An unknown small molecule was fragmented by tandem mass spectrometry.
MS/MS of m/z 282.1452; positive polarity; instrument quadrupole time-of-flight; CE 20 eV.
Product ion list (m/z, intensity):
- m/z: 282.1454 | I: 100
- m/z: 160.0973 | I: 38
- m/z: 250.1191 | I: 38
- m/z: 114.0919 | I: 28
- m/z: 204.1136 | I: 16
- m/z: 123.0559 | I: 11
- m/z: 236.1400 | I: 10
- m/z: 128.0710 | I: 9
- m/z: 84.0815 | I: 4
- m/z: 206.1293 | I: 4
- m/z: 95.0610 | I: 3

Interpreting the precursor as [M+H]+ gives M = 282.1452 - 1.0073, i.e. 281.1379 Da.
10 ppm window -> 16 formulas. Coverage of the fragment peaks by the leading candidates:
C13H19N3O4 +1.3 ppm, 100%
C10H20FN3O5 -2.8 ppm, 55%
C8H20ClN7O2 +4.4 ppm, 68%
C11H24NO5P -4.6 ppm, 49%
On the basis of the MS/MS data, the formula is C13H19N3O4 (+1.3 ppm; 6 rings and double bonds).
Annotated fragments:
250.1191 C12H16N3O3+, loss of methanol (CH4O)
236.1400 C12H18N3O2+, loss of formic acid (or H2O + CO) (CH2O2)
204.1136 C11H14N3O+, loss of C2H6O3
160.0973 C7H14NO3+, loss of C6H6N2O
128.0710 C6H10NO2+, loss of C7H10N2O2
123.0559 C6H7N2O+, loss of C7H13NO3
114.0919 C6H12NO+, loss of C7H8N2O3
Spectrum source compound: COCC1(C(=O)O)CCCN1C(=O)Cc1ccnn1C, C13H19N3O4.
Similar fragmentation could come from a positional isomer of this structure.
